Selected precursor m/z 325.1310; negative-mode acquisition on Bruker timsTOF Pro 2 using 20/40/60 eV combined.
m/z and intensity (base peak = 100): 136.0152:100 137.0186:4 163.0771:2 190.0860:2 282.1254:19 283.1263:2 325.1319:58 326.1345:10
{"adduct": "[M-H]-", "formula": "C17H18N4O3", "smiles": "CC(C)c1ccc(C(=O)NCCn2cc(C#N)c(=O)[nH]c2=O)cc1"}
